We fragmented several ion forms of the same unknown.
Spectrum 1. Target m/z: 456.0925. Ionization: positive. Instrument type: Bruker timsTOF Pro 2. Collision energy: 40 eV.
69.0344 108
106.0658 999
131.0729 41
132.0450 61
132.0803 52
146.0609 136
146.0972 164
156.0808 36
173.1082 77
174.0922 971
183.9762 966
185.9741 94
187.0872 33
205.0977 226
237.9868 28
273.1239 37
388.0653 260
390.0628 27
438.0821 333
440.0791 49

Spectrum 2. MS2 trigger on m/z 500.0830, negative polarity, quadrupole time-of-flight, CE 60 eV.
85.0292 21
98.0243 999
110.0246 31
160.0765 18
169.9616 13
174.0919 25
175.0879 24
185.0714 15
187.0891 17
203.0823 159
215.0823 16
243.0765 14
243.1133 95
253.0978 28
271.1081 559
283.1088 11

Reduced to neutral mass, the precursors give 455.0852 from 456.0925 as [M+H]+; 455.0848 from 500.0830 as [M+HCOO]-.
FORMULA	C22H22BrN3O3
FRAGMENTS	from the [M+HCOO]- precursor, 271.1081 C15H15N2O3-; 243.1133 C14H15N2O2-; 203.0823 C11H11N2O2-; 110.0246 C5H4NO2-; 98.0243 C4H4NO2-
SMILES	O=C(NCc1cccc(NC(=O)C2CC2)c1)C1CC(=O)N(c2ccc(Br)cc2)C1
